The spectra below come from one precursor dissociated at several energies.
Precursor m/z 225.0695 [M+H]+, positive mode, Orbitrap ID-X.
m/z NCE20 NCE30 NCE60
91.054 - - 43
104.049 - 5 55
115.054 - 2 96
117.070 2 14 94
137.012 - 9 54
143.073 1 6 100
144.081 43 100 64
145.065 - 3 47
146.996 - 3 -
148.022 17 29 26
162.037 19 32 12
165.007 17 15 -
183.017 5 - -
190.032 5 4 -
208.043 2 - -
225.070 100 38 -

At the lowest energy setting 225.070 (C10H13N2O2S+) is the base peak; at the highest, 143.073 (C10H9N+) is.
Fragments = 162.037 C9H8NS+; 148.022 C8H6NS+; 144.081 C10H10N+; 143.073 C10H9N+; 117.070 C9H9+; 115.054 C9H7+; 104.049 C7H6N+
Formula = C10H12N2O2S
Smiles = O=S1(=O)NC2CCCN2c2ccccc21
